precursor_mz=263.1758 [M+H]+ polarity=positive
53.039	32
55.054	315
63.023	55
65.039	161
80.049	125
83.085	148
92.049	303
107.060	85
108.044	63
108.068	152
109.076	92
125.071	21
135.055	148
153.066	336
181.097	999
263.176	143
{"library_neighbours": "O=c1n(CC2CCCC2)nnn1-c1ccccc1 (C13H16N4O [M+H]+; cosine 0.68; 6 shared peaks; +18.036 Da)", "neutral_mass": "262.1681", "formula": "C15H22N2O2", "smiles": "CCOC(=O)c1ccc(NC2CCCCC2)c(N)c1", "name": "Ferrostatin-1", "instrument": "Orbitrap ID-X, MSn scans merged into one pseudo-MS2", "collision_energy": "merged NCE 20/30/40/60"}
